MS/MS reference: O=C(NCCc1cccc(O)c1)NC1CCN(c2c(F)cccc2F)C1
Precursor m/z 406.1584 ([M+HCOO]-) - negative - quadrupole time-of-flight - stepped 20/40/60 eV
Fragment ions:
107.0507	28	C7H7O-
119.0502	180	C8H7O-
128.0311	26	C6H4F2N-
136.0765	84	C8H10NO-
162.0562	35	C9H8NO2-
240.0959	52	C11H12F2N3O-
340.1481	64
360.1534	999	C19H20F2N3O2-
Collision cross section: 195.9
